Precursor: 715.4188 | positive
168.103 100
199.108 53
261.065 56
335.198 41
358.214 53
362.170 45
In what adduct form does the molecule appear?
[2M+H]+
Predicted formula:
C20H27N3O3
Assign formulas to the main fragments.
358.214 C20H28N3O3+; 168.103 C9H14NO2+
Identify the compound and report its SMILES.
C(=O)(CC(C)N1CCCCC1=O)Nc1cccc(N2CCCCC2=O)c1
MS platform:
Bruker timsTOF Pro 2
Which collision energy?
stepped 20/40/60 eV
CCS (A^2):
250.5
